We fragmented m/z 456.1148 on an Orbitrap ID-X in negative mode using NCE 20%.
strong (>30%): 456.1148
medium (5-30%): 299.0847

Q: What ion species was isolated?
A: [M-H]-
Q: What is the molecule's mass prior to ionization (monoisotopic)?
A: 457.1227
Q: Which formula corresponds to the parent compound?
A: C23H24ClN3O3S
Q: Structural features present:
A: amide, methoxy, thioether, benzene ring, indole, pyrrolidine, aryl chloride
Q: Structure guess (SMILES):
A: COc1ccc(Cl)cc1NC(=O)CSc1cn(CC(=O)N2CCCC2)c2ccccc12
